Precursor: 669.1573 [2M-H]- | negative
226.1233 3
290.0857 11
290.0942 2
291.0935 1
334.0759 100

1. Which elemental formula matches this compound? C16H17NO5S
2. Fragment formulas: 334.0759 C16H16NO5S-, 290.0857 C15H16NO3S-
3. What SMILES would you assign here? Cc1ccccc1C1(NS(=O)(=O)c2cc(C)c(C(=O)O)o2)CC1
4. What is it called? 3-methyl-5-{[1-(2-methylphenyl)cyclopropyl]sulfamoyl}furan-2-carboxylic acid
5. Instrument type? Bruker timsTOF Pro 2
6. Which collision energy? 20 eV
7. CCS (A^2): 239.7
